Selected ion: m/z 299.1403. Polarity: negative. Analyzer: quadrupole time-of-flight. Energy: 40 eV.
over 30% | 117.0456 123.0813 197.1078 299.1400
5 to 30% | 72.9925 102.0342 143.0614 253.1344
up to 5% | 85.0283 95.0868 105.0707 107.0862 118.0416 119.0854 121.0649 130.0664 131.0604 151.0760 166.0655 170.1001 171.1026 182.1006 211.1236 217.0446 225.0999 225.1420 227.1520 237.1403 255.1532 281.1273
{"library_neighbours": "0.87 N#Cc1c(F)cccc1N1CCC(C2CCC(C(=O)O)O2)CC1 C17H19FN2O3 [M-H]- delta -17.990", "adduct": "[M-H]-", "candidate_formulas": "C17H20N2O3 (+0.6 ppm), C10H26ClN4O2P (-2.0 ppm), C15H25O4P (-4.9 ppm), C12H20F4N2O2 (+4.9 ppm), C17H20F4 (-8.5 ppm); 33 CHNOPSFCl formulas within 10 ppm", "formula": "C17H20N2O3", "fragments": "253.1344 C16H17N2O-, 197.1078 C13H13N2-, 123.0813 C8H11O-, 117.0456 C7H5N2-, 102.0342 C7H4N-", "smiles": "N#Cc1ccc(N2CCC(C3CCC(C(=O)O)O3)CC2)cc1"}
